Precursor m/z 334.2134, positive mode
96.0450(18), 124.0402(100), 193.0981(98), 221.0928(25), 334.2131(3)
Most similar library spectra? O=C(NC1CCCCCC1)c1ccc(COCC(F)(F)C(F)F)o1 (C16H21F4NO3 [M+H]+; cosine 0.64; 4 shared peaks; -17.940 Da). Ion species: [M+H]+. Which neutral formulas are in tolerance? C18H27N3O3 (+2.6 ppm), C16H29F2N3S (+3.3 ppm), C16H24FN7 (-4.8 ppm); 18 CHNOPSFCl formulas within 10 ppm. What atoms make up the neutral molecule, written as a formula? C18H27N3O3. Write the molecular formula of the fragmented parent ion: C18H28N3O3+. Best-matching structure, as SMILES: o1cc(C(=O)N2CCCC2C(=O)NCC2CCCCC2)nc1CC. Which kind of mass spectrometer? Bruker timsTOF Pro 2. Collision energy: stepped 20/40/60 eV. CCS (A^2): 187.7.
